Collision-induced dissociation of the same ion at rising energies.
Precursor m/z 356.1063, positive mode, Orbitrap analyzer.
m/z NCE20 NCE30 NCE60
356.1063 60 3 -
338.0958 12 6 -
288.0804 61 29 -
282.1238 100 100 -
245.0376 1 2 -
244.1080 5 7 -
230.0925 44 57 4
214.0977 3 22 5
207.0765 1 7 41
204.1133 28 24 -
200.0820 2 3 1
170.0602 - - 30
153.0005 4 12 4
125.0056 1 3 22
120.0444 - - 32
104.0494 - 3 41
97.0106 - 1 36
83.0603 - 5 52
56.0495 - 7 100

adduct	[M+H]+
fragments	338.0958 C18H16N3O2S+, 288.0804 C14H14N3O2S+, 282.1238 C16H16N3O2+, 230.0925 C12H12N3O2+, 214.0977 C12H12N3O+, 204.1133 C11H14N3O+, 170.0602 C11H8NO+, 153.0005 C7H5O2S+
formula	C18H17N3O3S
smiles	Cc1c(N2C(=O)CSC2c2ccco2)c(=O)n(-c2ccccc2)n1C
